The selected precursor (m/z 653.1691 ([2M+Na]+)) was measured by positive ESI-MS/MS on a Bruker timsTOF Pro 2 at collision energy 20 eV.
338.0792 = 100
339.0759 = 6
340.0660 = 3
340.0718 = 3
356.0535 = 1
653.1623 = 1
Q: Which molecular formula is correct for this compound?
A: C12H17N3O5S
Q: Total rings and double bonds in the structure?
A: 6
